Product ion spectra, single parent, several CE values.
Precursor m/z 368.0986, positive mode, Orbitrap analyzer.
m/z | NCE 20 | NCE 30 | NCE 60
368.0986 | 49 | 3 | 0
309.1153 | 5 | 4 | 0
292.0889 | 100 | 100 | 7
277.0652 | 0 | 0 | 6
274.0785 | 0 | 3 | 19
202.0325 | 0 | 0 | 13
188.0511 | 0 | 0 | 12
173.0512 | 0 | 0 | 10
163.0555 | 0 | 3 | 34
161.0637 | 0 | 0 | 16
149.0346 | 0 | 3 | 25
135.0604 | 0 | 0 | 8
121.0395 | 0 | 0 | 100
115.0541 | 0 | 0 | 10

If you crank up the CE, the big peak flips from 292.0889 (C17H11FN3O+) to 121.0395 (C6H5N2O+).
Q: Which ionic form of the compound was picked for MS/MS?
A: [M+H]+
Q: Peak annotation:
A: 292.0889 C17H11FN3O+, 274.0785 C17H9FN3+, 202.0325 C11H8NOS+, 188.0511 C11H7FNO+, 161.0637 C10H8FN+, 121.0395 C6H5N2O+
Q: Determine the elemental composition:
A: C18H14FN5OS
Q: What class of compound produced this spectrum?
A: Benzenoids > Benzene and substituted derivatives > Anilides
Q: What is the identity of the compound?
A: Atabecestat
Q: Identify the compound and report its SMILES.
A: CC1(c2cc(NC(=O)c3ccc(C#N)cn3)ccc2F)C=CSC(N)=N1
